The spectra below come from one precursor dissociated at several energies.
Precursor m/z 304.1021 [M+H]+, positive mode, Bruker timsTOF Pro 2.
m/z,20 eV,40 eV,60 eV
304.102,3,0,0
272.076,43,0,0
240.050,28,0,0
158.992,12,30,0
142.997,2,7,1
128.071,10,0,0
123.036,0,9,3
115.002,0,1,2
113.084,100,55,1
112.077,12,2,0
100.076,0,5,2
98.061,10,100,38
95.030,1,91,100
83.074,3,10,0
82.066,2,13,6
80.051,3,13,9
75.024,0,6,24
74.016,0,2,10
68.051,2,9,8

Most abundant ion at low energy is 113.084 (C6H11NO+); at high energy it is 95.030 (C6H4F+).
FRAGMENTS: 272.076 C12H15FNO3S+, 240.050 C11H11FNO2S+, 158.992 C6H4FO2S+, 128.071 C6H10NO2+, 113.084 C6H11NO+, 112.077 C6H10NO+, 98.061 C5H8NO+, 95.030 C6H4F+
FORMULA: C13H18FNO4S
NAME: (2S,4S)-1-(4-fluorobenzenesulfonyl)-4-methoxy-2-(methoxymethyl)pyrrolidine
SMILES: COCC1CC(OC)CN1S(=O)(=O)c1ccc(F)cc1
